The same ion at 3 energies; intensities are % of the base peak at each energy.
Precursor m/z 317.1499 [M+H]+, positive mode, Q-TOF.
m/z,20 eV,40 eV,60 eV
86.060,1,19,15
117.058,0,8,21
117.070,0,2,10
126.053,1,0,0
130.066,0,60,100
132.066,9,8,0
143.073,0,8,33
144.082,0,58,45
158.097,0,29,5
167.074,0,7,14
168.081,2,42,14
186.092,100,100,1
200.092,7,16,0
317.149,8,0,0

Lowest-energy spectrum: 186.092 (C12H12NO+) on top. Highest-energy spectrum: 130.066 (C9H8N+) on top.
fragments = 200.092 C9H14NO4+, 186.092 C12H12NO+, 168.081 C12H10N+, 167.074 C12H9N+, 158.097 C11H12N+, 144.082 C10H10N+, 143.073 C10H9N+, 130.066 C9H8N+
formula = C17H20N2O4
smiles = O=C(O)C1CN(C(=O)CCCc2c[nH]c3ccccc23)CCO1
